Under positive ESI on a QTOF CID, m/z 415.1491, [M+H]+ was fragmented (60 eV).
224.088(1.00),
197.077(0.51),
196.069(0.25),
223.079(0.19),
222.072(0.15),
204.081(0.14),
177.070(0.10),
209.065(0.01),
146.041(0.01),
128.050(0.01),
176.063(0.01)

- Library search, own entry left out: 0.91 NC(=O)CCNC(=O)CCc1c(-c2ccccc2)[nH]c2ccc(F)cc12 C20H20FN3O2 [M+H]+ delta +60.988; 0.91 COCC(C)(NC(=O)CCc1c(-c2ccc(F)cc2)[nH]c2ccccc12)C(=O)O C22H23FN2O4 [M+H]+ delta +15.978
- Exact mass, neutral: 414.1413
- Candidate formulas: C22H23FN2O3S (+1.2 ppm), C16H24FN6O2PS (+3.7 ppm), C18H29ClF2O4S (-6.0 ppm), C16H28ClFN2O5S (+6.5 ppm), C18H27Cl2F3N2O (-8.3 ppm); 181 CHNOPSFCl formulas within 10 ppm
- Composition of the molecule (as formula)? C22H23FN2O3S
- Best-matching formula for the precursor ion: C22H24FN2O3S+
- What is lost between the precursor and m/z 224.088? C7H13NO3S
- What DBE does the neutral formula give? 12
- Write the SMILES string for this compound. S1(=O)(=O)CCC(NC(=O)CCc2c(-c3ccc(F)cc3)[nH]c3ccccc23)CC1
- Chemical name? N-(1,1-dioxo-1lambda6-thian-4-yl)-3-[2-(4-fluorophenyl)-1H-indol-3-yl]propanamide
